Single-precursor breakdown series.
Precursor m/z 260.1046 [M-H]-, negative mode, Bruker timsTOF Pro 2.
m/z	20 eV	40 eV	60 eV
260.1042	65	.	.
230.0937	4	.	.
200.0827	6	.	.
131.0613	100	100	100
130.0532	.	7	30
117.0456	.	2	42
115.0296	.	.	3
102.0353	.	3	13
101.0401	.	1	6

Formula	C13H15N3O3
Smiles	O=C(Cc1n[nH]c2ccccc12)NCC1COCO1
